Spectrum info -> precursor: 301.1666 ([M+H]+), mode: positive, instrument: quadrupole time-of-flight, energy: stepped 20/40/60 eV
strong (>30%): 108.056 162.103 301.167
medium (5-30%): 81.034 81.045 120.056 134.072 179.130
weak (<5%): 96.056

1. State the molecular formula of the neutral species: C16H20N4O2
2. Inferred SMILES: O=C(CCc1ccco1)NCC1CCCN1c1cccnn1
